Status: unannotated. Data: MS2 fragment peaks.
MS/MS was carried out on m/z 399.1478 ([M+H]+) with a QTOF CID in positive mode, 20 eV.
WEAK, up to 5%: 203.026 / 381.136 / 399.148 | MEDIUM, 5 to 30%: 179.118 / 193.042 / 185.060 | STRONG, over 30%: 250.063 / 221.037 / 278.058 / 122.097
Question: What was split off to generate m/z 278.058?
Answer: C8H11N
Question: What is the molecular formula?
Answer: C22H23ClN2O3
Question: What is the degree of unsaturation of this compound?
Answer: 12
Question: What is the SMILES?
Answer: Cc1cccc(C)c1NC(=O)CNC(=O)C1CC12CCOc1ccc(Cl)cc12
